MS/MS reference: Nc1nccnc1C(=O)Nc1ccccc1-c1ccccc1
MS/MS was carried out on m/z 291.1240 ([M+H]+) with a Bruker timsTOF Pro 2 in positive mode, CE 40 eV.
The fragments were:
Product m/z	int	Annotation
67.030	2
94.040	100	C4H4N3+
122.035	3	C5H4N3O+
151.055	2	C12H7+
170.098	7	C12H12N+
178.066	8	C13H8N+
180.082	2	C13H10N+
190.066	2
192.082	10
217.077	4
218.085	5
219.092	10
244.088	5	C16H10N3+
246.104	11	C16H12N3+
256.088	3	C17H10N3+
273.115	3	C17H13N4+
